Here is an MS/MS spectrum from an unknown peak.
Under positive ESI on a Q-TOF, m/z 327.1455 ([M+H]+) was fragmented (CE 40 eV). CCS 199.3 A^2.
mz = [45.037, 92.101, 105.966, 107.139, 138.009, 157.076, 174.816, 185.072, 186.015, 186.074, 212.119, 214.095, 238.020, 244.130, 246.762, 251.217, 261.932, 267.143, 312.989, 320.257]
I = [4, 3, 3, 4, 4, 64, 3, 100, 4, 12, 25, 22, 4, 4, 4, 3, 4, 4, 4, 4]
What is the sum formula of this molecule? C17H18N4O3
Connectivity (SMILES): C1C(=O)NC(=O)C1N(CC)C(=O)c1ccc2nc(C)c(C)nc2c1
